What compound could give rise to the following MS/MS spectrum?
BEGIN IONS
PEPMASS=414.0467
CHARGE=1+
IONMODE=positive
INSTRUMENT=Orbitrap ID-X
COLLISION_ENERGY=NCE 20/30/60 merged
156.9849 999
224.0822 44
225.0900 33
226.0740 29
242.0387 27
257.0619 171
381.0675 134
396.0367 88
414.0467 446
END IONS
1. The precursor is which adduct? [M+H]+
2. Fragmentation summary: 396.0367 C20H12ClFN3OS+; 381.0675 C20H13ClFN3O2+; 156.9849 C7H3ClFO+
3. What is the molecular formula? C20H13ClFN3O2S
4. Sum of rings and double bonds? 15
5. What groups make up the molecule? amide; lactam; benzene ring; pyridine; aryl fluoride; aryl chloride
6. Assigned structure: CN1C(=O)c2cccnc2Sc2cc(NC(=O)c3c(F)cccc3Cl)ccc21
7. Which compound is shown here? 2-chloro-6-fluoro-N-(6-methyl-5-oxo-5,6-dihydropyrido[2,3-b][1,5]benzothiazepin-9-yl)benzamide
